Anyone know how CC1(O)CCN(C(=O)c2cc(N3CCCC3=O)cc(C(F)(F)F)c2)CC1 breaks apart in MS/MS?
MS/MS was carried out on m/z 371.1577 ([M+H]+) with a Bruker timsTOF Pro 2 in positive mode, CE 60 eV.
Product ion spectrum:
228.064 | 999
256.059 | 301
172.038 | 159
200.033 | 126
200.069 | 121
180.063 | 106
173.047 | 67
186.017 | 57
131.073 | 56
160.048 | 41
165.052 | 40
166.047 | 40
133.027 | 32
130.065 | 32
183.042 | 27
133.045 | 25
Ion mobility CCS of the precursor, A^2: 188.0
